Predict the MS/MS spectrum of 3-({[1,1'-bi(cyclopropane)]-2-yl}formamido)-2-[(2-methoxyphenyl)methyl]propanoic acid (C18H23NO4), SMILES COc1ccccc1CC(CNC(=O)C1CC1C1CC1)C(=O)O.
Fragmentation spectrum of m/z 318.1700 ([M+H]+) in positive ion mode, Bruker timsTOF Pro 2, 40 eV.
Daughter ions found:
strong (>30%): 81.0710 [C6H9+] 91.0556 [C7H7+] 121.0656 [C8H9O+] 147.0811 [C10H11O+] 175.0762 [C11H11O2+]
medium (5-30%): 79.0557 [C6H7+] 107.0499 [C7H7O+] 109.0658 [C7H9O+] 117.0707 [C9H9+] 119.0865 [C9H11+] 129.0716 [C10H9+] 132.0586 [C9H8O+] 135.0813 [C9H11O+] 163.0761 [C10H11O2+]
